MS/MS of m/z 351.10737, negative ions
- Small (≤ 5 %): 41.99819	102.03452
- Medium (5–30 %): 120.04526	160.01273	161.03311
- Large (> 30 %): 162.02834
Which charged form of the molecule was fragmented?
[M-H]-
Formula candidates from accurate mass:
C16H15F3N4O2 (-0.2 ppm), C14H26ClN2O2PS (+1.5 ppm), C12H25N4O2PS2 (-2.9 ppm); 50 CHNOPSFCl formulas within 5 ppm
Identify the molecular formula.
C16H15F3N4O2
Q: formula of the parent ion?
C16H14F3N4O2-
Key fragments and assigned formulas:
162.02834 C5H3F3N3-, 161.03311 C6H4F3N2-, 160.01273 C5HF3N3-, 120.04526 C7H6NO-, 41.99819 CNO-
2D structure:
CC1(C)c2cccc(C(=O)NO)c2CN1c1cnc(C(F)(F)F)cn1
MS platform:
Orbitrap ID-X
Collision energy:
60% (normalized)
